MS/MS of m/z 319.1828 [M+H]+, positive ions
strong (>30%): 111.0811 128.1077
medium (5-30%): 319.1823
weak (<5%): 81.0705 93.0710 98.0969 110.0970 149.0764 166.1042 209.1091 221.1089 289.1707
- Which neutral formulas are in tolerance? C10H22N8O4 (-2.8 ppm), C18H26N2OS (-3.3 ppm), C18H23FN2O2 (+3.7 ppm), C15H24F6 (-8.5 ppm), C11H20F2N8O (+8.5 ppm); 27 CHNOPSFCl formulas within 10 ppm
- Identify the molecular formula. C18H23FN2O2
- Fragment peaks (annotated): 209.1091 C11H14FN2O+; 128.1077 C7H14NO+; 111.0811 C7H11O+
- Degrees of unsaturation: 8
- Functional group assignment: urea, benzene ring, aryl fluoride
- Inferred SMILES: O=C(NC1CC(c2ccccc2F)C1)NC1CC12CCOCC2
- What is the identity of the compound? 3-{6-oxaspiro[2.5]octan-1-yl}-1-[(1r,3r)-3-(2-fluorophenyl)cyclobutyl]urea
- MS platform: Bruker timsTOF Pro 2
- Energy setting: 20 eV
- Collision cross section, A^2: 267.4
